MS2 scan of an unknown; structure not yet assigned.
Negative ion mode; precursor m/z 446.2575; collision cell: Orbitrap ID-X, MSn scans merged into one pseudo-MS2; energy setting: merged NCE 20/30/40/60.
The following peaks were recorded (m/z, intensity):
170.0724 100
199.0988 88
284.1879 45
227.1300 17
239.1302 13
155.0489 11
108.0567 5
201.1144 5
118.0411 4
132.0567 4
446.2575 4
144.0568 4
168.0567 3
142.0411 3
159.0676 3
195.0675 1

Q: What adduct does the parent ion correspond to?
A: [M-H]-
Q: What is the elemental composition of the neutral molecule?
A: C26H33N5O2
Q: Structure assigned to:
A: 1-[3'-(CYCLOPENTYLAMINO)-1'H-SPIRO[PIPERIDINE-4,2'-PYRIDO[2,3-B]PYRAZIN]-1-YL]-2-(4-ETHOXYPHENYL)ETHAN-1-ONE
Q: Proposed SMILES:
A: CCOc1ccc(CC(=O)N2CCC3(CC2)Nc2cccnc2N=C3NC2CCCC2)cc1
